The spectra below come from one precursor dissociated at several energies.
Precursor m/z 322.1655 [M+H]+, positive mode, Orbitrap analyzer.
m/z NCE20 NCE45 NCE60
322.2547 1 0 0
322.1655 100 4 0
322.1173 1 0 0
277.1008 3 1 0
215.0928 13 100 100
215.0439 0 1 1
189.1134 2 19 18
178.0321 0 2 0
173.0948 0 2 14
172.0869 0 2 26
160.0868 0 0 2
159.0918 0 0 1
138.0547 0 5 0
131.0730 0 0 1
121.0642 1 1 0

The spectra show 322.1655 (C18H20N5O+) as the strongest signal at low energy, with 215.0928 (C11H11N4O+) taking its place at high energy.
1. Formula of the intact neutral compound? C18H19N5O
2. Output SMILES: c1(CNC(=O)Nc2ccccc2C)cc(-c2ccncc2)nn1C
